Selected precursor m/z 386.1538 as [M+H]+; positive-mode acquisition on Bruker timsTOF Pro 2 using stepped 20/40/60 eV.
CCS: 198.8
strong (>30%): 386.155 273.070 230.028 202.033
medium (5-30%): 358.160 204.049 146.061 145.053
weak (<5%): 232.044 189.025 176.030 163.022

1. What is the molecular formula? C20H23N3O3S
2. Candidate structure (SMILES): CC(C)CC1C(=O)NCCN1C(=O)c1cnc(-c2ccc3c(c2)CCO3)s1
